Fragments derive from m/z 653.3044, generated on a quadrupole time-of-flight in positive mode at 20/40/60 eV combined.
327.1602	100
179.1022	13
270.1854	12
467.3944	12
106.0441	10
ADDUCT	[2M+H]+
NEUTRAL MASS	326.1491
FORMULA	C16H18N6O2
SMILES	Cc1ccc(-n2nc(C(=O)N(C)Cc3n[nH]c(=O)[nH]3)cc2C)cc1
